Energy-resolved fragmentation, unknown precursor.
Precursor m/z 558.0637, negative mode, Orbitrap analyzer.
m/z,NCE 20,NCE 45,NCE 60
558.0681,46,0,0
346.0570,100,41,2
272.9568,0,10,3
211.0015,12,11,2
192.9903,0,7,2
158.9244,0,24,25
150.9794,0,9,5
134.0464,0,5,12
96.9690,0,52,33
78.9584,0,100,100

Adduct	[M-H]-
Fragments	211.0015 C5H8O7P-, 96.9690 H2O4P-, 78.9584 O3P-
Formula	C15H23N5O14P2
Np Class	Carbohydrates / Nucleosides
Smiles	Nc1ncnc2c1ncn2C1OC(COP(=O)(O)OP(=O)(O)OCC(O)C(O)C(O)C=O)C(O)C1O
Name	Adenosine 5'-diphosphoribose
